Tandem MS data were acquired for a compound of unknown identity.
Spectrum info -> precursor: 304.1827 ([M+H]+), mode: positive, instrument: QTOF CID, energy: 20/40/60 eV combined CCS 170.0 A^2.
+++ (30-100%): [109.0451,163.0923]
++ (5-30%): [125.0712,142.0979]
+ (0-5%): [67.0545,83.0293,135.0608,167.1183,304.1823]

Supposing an [M+H]+ ion, M works out to 304.1827 - 1.0073 = 303.1754 Da.
Against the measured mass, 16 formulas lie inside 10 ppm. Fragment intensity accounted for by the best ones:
C14H23F2N3O2 -1.4 ppm, 79%
C17H22FN3O +2.4 ppm, 100%
C10H19F2N9 +7.5 ppm, 89%
C14H26FN3OS -8.7 ppm, 79%
Assigned: C17H22FN3O; ppm error +2.4; rings + double bonds 8.
Fragment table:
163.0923 C11H12F+, loss of C6H11N3O
142.0979 C6H12N3O+, loss of C11H11F
125.0712 C6H9N2O+, loss of C11H14FN
109.0451 C7H6F+, loss of C10H17N3O; fluorobenzyl
Confirmed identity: 1-{[cyclobutyl(4-fluorophenyl)methyl]amino}-3-(1H-pyrazol-1-yl)propan-2-ol, C17H22FN3O, c1ccn(CC(O)CNC(c2ccc(F)cc2)C2CCC2)n1
